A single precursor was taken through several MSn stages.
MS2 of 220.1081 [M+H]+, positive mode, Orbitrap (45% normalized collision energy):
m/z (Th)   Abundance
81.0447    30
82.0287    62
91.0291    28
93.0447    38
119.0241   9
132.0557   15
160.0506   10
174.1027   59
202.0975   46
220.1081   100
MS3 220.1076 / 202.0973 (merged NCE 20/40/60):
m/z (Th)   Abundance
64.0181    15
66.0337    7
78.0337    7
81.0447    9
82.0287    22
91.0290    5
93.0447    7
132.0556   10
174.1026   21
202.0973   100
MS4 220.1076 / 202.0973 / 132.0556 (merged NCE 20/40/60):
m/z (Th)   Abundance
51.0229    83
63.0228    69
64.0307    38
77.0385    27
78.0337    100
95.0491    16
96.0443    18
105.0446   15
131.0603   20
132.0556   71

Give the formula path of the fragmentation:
C11H14N3O2+, minus H2O gives C11H12N3O+, minus C4H6O gives C7H6N3+
- Elemental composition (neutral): C11H13N3O2
- Structure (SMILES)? CC(C)Cc1nnc2c(C(=O)O)cccn12
